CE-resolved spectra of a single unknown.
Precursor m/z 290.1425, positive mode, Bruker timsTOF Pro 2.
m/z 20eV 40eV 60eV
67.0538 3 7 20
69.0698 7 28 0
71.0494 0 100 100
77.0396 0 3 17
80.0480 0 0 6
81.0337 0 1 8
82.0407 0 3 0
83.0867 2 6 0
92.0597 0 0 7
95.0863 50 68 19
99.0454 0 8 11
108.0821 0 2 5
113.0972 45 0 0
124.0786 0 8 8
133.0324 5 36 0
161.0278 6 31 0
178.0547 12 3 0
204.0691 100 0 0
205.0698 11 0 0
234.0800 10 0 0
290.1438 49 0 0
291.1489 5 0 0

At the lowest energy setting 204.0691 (C8H14NO3S+) is the base peak; at the highest, 71.0494 (C4H7O+) is.
Fragmented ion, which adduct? [M+H]+
List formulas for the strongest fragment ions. 204.0691 C8H14NO3S+; 178.0547 C6H12NO3S+; 161.0278 C6H9O3S+; 133.0324 C5H9O2S+; 113.0972 C7H13O+; 99.0454 C5H7O2+; 95.0863 C7H11+; 77.0396 C6H5+
What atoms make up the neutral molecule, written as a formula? C13H23NO4S
Compound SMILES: C1C(NC(=O)C2(S(C)(=O)=O)CCC2)CCOC1(C)C
